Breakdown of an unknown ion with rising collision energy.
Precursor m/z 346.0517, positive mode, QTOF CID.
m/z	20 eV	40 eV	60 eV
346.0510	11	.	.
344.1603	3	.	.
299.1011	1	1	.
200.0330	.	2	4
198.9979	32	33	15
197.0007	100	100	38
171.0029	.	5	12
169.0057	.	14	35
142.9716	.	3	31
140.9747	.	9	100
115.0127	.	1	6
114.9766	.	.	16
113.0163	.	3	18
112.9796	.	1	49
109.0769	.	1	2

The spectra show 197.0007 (C9H6ClO3+) as the strongest signal at low energy, with 140.9747 (C6H2ClO2+) taking its place at high energy.
ADDUCT	[M+H]+
FRAGMENTS	197.0007 C9H6ClO3+, 169.0057 C8H6ClO2+, 140.9747 C6H2ClO2+, 113.0163 C6H6Cl+, 112.9796 C5H2ClO+
FORMULA	C14H16ClNO5S
SMILES	O=C(NCC1CCS(=O)(=O)C1)c1cc(Cl)c2c(c1)OCCO2
